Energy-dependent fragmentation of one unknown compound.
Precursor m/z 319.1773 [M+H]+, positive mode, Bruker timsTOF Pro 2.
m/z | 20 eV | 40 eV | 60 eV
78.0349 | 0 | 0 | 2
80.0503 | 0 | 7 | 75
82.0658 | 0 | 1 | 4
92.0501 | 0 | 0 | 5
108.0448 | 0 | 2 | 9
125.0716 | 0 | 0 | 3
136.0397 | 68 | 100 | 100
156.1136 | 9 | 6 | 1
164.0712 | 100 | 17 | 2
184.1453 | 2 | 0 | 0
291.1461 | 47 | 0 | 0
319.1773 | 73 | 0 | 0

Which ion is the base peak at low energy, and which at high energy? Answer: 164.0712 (C9H10NO2+) and 136.0397 (C7H6NO2+), respectively.
Fragments	291.1461 C14H19N4O3+, 164.0712 C9H10NO2+, 136.0397 C7H6NO2+, 80.0503 C5H6N+
Formula	C16H22N4O3
Smiles	CCOc1nccc(C)c1C(=O)N1CCC2C(C1)NC(=O)N2C
Name	(3aR,7aS)-5-(2-ethoxy-4-methylpyridine-3-carbonyl)-1-methyl-octahydro-1H-imidazo[4,5-c]pyridin-2-one
